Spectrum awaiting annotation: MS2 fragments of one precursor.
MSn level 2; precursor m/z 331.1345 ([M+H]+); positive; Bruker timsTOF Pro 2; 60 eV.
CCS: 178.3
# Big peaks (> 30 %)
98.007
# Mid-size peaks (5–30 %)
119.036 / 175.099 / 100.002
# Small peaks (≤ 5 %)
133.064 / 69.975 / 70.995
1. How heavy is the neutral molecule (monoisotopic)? 330.1263
2. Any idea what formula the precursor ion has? C15H19N6OS+
3. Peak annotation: 175.099 C9H11N4+, 119.036 C5H3N4+, 98.007 C4H4NS+
4. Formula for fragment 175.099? C9H11N4+
5. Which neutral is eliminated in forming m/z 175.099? C6H8N2OS
6. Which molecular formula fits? C15H18N6OS
7. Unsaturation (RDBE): 10
8. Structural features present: amide, thiazole, pyrimidine
9. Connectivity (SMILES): CN(Cc1nccs1)C(=O)c1cc(C(C)(C)C)n2ncnc2n1
